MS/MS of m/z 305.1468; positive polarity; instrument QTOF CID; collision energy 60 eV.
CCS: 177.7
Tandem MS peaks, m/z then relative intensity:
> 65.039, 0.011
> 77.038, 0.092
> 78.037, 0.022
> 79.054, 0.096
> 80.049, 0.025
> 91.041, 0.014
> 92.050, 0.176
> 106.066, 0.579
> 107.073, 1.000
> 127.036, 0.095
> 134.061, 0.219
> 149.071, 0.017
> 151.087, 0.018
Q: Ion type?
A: [M+H]+
Q: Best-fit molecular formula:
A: C17H18F2N2O
Q: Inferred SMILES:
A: CCC(NC(=O)Cc1ccc(C)nc1)c1cc(F)ccc1F
